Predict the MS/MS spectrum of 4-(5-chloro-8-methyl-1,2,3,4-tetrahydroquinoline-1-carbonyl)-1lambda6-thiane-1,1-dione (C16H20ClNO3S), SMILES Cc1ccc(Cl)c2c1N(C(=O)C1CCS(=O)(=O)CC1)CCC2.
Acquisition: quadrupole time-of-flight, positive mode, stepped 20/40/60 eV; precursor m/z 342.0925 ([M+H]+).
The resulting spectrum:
m/z 65.039|3% C5H5+ / 67.054|21% C5H7+ / 69.070|5% C5H9+ / 133.032|60% C5H9O2S+ / 147.104|7% C10H13N+ / 154.042|7% C8H9ClN+ / 161.027|100% C6H9O3S+ / 182.074|9% C10H13ClN+ / 342.093|36% C16H21ClNO3S+.
